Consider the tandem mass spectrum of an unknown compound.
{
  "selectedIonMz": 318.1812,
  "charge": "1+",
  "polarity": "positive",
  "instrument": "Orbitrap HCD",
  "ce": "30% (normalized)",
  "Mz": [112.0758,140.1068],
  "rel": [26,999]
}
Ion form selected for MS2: [M+H]+. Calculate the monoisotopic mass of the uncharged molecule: 317.1739. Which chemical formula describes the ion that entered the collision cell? C17H24N3O3+. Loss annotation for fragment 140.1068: C9H10N2O2. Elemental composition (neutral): C17H23N3O3. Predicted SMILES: CNC(=O)c1cccc(NC(=O)C2(N3CCOCC3)CCC2)c1.
